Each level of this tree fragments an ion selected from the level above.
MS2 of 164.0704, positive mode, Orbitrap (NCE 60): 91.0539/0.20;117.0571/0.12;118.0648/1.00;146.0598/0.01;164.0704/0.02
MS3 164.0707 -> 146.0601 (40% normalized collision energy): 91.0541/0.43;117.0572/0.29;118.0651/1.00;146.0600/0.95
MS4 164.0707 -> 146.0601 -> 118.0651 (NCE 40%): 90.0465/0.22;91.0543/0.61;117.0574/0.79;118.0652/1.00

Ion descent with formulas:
C9H10NO2+ -(H2O)-> C9H8NO+ -(CO)-> C8H8N+
Ion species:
[M+H]+
What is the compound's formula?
C9H9NO2
What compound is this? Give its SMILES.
O=C(O)C1Cc2cccnc2C1
